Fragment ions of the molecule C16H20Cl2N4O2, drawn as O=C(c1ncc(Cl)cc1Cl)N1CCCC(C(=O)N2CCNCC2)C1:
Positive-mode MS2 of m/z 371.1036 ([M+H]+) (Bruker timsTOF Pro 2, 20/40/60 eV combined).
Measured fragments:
87.093 18 C4H11N2+
109.980 12 C5HClN+
145.956 98 C5H2Cl2N+
163.967 5
173.951 77 C6H2Cl2NO+
249.043 5 C12H10ClN2O2+
285.020 17 C12H11Cl2N2O2+
371.104 100 C16H21Cl2N4O2+
